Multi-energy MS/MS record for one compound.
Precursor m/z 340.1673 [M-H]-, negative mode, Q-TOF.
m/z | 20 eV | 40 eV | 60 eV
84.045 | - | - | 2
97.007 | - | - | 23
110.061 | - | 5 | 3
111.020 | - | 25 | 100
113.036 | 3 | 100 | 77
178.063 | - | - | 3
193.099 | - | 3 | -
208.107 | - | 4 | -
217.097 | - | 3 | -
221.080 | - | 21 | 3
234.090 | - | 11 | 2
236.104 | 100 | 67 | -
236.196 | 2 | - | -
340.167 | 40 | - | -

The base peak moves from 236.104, C11H14N3O3-, at the lowest energy to 111.020, C4H3N2O2-, at the highest.
Which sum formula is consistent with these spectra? C19H23N3O3. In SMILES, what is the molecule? CC1(CCc2ccccc2)NC(=O)N(CCc2c(C)noc2C)C1=O.
